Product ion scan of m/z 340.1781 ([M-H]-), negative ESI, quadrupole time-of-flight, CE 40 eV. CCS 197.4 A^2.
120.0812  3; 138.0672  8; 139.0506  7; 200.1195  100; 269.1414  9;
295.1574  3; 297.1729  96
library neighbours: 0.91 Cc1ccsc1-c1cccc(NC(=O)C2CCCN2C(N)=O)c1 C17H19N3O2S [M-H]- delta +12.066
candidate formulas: C18H23N5O2 (+0.6 ppm), C13H23F4N5O (+4.4 ppm), C14H31NO6S (-5.4 ppm), C11H28N5O5P (+7.5 ppm), C15H33ClNO3P (-9.6 ppm); 30 CHNOPSFCl formulas within 10 ppm
formula: C18H23N5O2
smiles: Cc1cc(C)cc(-n2nc(NC(=O)C3CCCN3C(N)=O)cc2C)c1
name: (2S)-N2-[1-(3,5-dimethylphenyl)-5-methyl-1H-pyrazol-3-yl]pyrrolidine-1,2-dicarboxamide
